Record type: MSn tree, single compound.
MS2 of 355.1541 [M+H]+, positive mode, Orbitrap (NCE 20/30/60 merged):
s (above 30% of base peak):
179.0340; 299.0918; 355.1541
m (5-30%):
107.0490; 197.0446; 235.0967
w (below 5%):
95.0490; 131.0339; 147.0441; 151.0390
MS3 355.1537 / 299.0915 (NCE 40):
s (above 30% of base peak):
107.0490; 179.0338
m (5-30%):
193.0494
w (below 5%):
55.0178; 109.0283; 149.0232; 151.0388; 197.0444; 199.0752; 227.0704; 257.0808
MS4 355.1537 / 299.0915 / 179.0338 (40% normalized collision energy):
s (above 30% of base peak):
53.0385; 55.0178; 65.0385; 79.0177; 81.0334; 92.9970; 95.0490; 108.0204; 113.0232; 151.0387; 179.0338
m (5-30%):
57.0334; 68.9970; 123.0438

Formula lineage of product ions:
C21H23O5+, minus C4H8 gives C17H15O5+, minus C8H8O gives C9H7O4+
1. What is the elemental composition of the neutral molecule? C21H22O5
2. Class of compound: Phenylpropanoids and polyketides > Flavonoids > Flavans
3. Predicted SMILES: COc1cc(O)c(CC=C(C)C)c2c1C(=O)CC(c1ccc(O)cc1)O2
4. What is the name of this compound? Isoxanthohumol(Sophora)
